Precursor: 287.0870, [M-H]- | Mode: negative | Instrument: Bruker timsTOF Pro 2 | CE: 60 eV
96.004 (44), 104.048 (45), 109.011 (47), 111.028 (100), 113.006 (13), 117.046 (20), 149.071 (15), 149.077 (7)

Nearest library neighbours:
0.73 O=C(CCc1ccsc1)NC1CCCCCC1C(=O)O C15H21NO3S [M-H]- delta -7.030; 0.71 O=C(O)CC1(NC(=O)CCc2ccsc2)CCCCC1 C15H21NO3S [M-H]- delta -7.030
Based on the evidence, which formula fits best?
C15H16N2O2S
Annotate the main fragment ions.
149.071 C8H9N2O-, 111.028 C6H7S-, 109.011 C6H5S-, 96.004 C5H4S-
Give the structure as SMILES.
Cc1cc(C(=O)Nc2ccc(CC(N)=O)cc2)c(C)s1
